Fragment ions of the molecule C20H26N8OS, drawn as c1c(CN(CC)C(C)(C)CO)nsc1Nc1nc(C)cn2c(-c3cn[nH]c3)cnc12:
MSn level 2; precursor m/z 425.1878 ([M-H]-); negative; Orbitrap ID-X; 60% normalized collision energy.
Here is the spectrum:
309.079 [999]; 65.014 [480] = C3HN2-; 337.097 [447] = C15H13N8S-; 268.052 [311]; 323.082 [273] = C14H11N8S-; 353.129 [192] = C16H17N8S-; 81.975 [175] = C3NS-
